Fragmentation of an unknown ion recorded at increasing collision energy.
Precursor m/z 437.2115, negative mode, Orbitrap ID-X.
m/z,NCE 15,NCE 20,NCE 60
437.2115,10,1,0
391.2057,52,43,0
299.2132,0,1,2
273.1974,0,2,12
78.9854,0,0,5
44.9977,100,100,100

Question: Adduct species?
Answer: [M+HCOO]-
Question: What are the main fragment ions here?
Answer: 391.2057 C21H31N2O3S-, 273.1974 C17H25N2O-
Question: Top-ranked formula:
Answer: C21H32N2O3S
Question: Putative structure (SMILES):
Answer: CC(C)(C)c1ccc(C2(NC(=O)CN3CCS(=O)(=O)CC3)CCCC2)cc1
